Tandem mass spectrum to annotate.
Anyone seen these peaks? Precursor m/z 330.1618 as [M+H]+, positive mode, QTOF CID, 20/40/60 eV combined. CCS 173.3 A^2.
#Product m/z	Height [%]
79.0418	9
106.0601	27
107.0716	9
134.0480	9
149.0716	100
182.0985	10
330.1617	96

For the [M+H]+ case the neutral comes to 330.1618 - 1.0073 = 329.1545 Da.
Note: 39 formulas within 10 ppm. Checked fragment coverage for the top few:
C18H20FN3O2 +1.7 ppm, 100%
C15H21F2N3O3 -1.7 ppm, 100%
C8H18F3N9O2 +2.9 ppm, 100%
C10H19N9O4 -4.5 ppm, 100%
Fragment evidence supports C18H20FN3O2 and C10H19N9O4 equally; accepted formula C18H20FN3O2 at +1.7 ppm with RDBE 10.
Taking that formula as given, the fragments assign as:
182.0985 C10H13FNO+, loss of C8H8N2O
134.0480 C7H6N2O+, loss of C11H15FNO
107.0716 C7H9N+, loss of C11H12FN2O2
79.0418 C5H5N+, loss of C13H16FN2O2
So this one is 2-(3-fluorophenyl)-N-[1-(pyridin-3-yl)ethyl]morpholine-4-carboxamide, C18H20FN3O2, with SMILES c1(F)cccc(C2CN(C(=O)NC(C)c3cccnc3)CCO2)c1.
